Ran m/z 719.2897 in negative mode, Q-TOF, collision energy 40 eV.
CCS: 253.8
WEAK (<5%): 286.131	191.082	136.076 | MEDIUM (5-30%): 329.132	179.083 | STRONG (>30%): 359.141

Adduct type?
[2M-H]-
Neutral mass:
360.1485
Determine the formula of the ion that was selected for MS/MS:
C38H41F2N4O8-
Fragment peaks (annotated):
359.141 C19H20FN2O4-
Any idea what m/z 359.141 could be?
C19H20FN2O4-
Determine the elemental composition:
C19H21FN2O4
rdbe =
10
Which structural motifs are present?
phenol; urea; benzene ring; aryl fluoride
Give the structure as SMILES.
c1(F)cc(CCNC(=O)N(C)Cc2cccc(O)c2)c2c(c1)COCO2
